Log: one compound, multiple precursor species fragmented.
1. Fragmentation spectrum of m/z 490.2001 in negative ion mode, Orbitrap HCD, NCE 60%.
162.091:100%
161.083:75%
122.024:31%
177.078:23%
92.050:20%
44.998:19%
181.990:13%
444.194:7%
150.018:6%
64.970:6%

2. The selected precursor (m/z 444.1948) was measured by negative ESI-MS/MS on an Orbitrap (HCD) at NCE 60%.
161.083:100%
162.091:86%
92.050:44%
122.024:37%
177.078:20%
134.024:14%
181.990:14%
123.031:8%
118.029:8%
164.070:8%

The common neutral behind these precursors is 445.2019 from 490.2001 as [M+HCOO]-, 445.2021 from 444.1948 as [M-H]-.
Formula: C23H31N3O4S
Fragments: from the [M+HCOO]- precursor, 444.194 C23H30N3O4S-; 181.990 C7H4NO3S-; 162.091 C10H12NO-; 92.050 C6H6N-; 64.970 HO2S-
Smiles: CC(C)C(=O)Nc1ccc(S(=O)(=O)NCCCN2CCOC(c3ccccc3)C2)cc1
